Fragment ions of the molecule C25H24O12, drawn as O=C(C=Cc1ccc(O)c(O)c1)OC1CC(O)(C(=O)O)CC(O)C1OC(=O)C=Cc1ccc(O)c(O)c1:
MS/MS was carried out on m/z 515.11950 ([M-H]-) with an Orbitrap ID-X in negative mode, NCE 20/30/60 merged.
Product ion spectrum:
173.04556 <100%> = C7H9O5-, 135.04539 <97%> = C8H7O2-, 179.03498 <85%> = C9H7O4-, 353.08577 <52%>, 191.05606 <44%> = C7H11O6-, 161.02458 <31%> = C9H5O3-, 93.03470 <24%> = C6H5O-, 515.11806 <16%> = C25H23O12-, 335.07551 <15%>, 155.03520 <12%> = C7H7O4-, 111.04534 <10%> = C6H7O2-, 137.02468 <8%> = C7H5O3-
